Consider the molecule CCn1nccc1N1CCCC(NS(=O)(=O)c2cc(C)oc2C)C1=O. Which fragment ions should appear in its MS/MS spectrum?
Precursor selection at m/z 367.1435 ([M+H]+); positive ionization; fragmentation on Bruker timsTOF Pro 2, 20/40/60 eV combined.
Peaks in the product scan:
strong (>30%): 367.144
medium (5-30%): 243.055 164.118 151.098 136.088 124.087 111.044 96.056
